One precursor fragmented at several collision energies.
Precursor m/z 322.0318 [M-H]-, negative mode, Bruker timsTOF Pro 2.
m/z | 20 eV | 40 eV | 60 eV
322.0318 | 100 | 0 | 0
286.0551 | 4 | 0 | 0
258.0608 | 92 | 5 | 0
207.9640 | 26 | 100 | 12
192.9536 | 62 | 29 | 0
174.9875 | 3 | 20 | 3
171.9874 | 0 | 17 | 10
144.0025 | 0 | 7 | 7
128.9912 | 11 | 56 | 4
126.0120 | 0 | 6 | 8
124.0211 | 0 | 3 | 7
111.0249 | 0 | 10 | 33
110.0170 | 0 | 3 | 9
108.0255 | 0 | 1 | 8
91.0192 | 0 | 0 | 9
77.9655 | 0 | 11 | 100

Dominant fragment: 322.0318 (C12H14ClFNO4S-) at low energy, 77.9655 (NO2S-) at high energy.
- For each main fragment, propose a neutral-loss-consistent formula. 258.0608 C11H13FNO3S-, 207.9640 C6H4ClFNO2S-, 192.9536 C6H3ClFO2S-, 171.9874 C6H3FNO2S-, 128.9912 C6H3ClF-, 77.9655 NO2S-
- Which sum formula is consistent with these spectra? C12H15ClFNO4S
- Annotation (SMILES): CC(C)(C)C(NS(=O)(=O)c1ccc(F)cc1Cl)C(=O)O
- Which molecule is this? (2R)-2-(2-chloro-4-fluorobenzenesulfonamido)-3,3-dimethylbutanoic acid
